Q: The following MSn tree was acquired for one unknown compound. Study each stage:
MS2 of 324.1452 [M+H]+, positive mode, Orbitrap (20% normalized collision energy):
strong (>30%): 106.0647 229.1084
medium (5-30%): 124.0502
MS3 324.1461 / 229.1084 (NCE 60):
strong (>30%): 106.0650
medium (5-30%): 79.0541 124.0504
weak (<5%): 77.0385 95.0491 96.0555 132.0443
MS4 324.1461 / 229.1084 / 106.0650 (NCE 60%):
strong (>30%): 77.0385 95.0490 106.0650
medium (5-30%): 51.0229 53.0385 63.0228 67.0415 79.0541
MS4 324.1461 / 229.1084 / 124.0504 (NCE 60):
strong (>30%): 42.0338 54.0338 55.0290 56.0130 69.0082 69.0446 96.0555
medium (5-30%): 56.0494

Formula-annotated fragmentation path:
C17H18N5O2+, minus C5H5NO gives C12H13N4O+, minus C5H5N3O gives C7H8N+
C17H18N5O2+, minus C5H5NO gives C12H13N4O+, minus C7H7N gives C5H6N3O+
Q: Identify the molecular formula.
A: C17H17N5O2
Q: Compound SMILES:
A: Cc1cn[nH]c1NC(=O)Nc1ccc(Cn2ccccc2=O)cc1
